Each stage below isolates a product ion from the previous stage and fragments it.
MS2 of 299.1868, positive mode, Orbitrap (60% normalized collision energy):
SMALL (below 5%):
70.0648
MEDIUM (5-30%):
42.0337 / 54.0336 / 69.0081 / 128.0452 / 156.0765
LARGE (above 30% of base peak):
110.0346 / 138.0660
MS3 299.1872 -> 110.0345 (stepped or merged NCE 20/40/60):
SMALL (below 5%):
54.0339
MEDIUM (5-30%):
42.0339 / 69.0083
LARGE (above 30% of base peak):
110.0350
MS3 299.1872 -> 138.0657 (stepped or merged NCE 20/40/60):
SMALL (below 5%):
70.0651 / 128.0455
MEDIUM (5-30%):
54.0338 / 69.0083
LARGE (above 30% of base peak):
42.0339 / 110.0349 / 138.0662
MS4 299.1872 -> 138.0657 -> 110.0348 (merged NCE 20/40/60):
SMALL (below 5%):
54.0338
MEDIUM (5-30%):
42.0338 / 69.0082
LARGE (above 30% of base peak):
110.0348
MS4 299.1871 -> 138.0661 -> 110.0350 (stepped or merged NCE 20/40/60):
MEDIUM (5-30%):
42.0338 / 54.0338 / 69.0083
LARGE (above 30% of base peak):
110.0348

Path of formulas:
C17H23N4O+ -(C13H19N)-> C4H4N3O+
C17H23N4O+ -(C11H15N)-> C6H8N3O+ -(C2H4)-> C4H4N3O+
C17H23N4O+ -(C11H15N)-> C6H8N3O+ -(C2H4)-> C4H4N3O+
{"adduct": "[M+H]+", "formula": "C17H22N4O", "smiles": "C(C)n1nc(C)c(C(=O)N2CCCCCc3ccccc32)n1"}
